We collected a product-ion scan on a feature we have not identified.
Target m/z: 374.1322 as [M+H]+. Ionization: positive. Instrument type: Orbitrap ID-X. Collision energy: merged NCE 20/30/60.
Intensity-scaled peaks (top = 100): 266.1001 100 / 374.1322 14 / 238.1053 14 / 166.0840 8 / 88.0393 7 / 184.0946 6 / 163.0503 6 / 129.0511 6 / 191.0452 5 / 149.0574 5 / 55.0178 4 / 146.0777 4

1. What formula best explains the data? C16H18F3N3O4
2. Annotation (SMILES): C1(O)(C(F)(F)F)CCCN(C(=O)CCc2nc(-c3ccoc3)no2)CC1
